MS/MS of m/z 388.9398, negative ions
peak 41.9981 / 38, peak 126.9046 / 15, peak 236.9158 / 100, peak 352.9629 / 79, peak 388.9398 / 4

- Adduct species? [M+Cl]-
- Monoisotopic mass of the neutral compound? 353.9713
- Which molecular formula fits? C9H11IN2O5
- Assign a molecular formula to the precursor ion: C9H11ClIN2O5-
- Exercise: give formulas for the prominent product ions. 352.9629 C9H10IN2O5-, 236.9158 C4H2IN2O2-, 126.9046 I-, 41.9981 CNO-
- Which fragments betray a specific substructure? 126.9046 = iodide, 41.9981 = cyanate
- What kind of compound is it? Pyrimidine nucleosides / Pyrimidine 2-deoxyribonucleosides
- List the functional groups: alcohol; pyrimidine
- Give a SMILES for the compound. O=c1[nH]c(=O)n(C2CC(O)C(CO)O2)cc1I
- What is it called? idoxuridine
- Which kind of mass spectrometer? Orbitrap ID-X
- Which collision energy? NCE 15/20/60 merged
